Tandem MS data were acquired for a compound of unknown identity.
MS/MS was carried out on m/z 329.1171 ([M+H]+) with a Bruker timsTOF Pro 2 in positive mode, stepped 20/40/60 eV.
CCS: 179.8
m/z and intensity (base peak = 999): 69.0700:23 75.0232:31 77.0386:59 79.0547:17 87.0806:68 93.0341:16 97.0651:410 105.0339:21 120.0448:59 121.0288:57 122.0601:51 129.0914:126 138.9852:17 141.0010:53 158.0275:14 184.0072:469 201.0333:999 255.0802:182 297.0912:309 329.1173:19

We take [M+H]+, so the intact neutral weighs 329.1171 - 1.0073 = 328.1098 Da.
Formula: C14H20N2O5S, +1.6 ppm, RDBE 6 (one of 67 candidates at 10 ppm).
Fragment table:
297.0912 C13H17N2O4S+, loss of methanol (CH4O)
255.0802 C11H15N2O3S+, loss of C3H6O2
201.0333 C7H9N2O3S+, loss of C7H12O2
184.0072 C7H6NO3S+, loss of C7H15NO2
129.0914 C7H13O2+, loss of C7H8N2O3S
97.0651 C6H9O+, loss of C8H12N2O4S
87.0806 C5H11O+, loss of C9H10N2O4S
Each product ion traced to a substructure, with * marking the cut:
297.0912 *C(=O)CC(C)(CC)NC(=O)c1ccc(S(N)(=O)=O)cc1
255.0802 *C(C)(CC)NC(=O)c1ccc(S(N)(=O)=O)cc1
201.0333 *NC(=O)c1ccc(S(N)(=O)=O)cc1
184.0072 *C(=O)c1ccc(S(N)(=O)=O)cc1
ID: CCC(C)(CC(=O)OC)NC(=O)c1ccc(S(N)(=O)=O)cc1  FORMULA: C14H20N2O5S
Chiral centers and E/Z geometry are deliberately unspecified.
